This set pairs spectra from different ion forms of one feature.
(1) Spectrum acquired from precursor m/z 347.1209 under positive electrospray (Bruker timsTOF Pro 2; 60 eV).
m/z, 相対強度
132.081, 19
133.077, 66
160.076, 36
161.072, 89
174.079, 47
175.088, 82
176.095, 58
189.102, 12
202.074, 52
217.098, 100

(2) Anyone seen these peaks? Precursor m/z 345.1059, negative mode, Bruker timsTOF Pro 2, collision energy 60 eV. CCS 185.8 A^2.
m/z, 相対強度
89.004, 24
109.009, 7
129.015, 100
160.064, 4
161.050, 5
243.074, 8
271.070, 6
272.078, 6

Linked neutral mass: 346.1136 from 347.1209 as [M+H]+; 346.1132 from 345.1059 as [M-H]-
Proposed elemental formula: C18H16F2N2O3
Propose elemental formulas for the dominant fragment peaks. from the [M-H]- precursor, 272.078 C15H10F2N2O-, 271.070 C15H9F2N2O-, 243.074 C14H9F2N2-, 129.015 C6H3F2O-, 109.009 C6H2FO-
Predicted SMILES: CN1C(=O)CCc2cc(NC(=O)COc3ccc(F)c(F)c3)ccc21
